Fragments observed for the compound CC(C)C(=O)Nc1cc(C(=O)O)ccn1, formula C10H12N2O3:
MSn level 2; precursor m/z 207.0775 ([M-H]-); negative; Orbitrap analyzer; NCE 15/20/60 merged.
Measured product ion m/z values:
163.0872,1000 "C9H11N2O-"; 93.0454,325 "C5H5N2-"; 207.0768,236 "C10H11N2O3-"; 86.0607,107 "C4H8NO-"; 41.9982,43 "CNO-"; 66.0345,28 "C4H4N-"
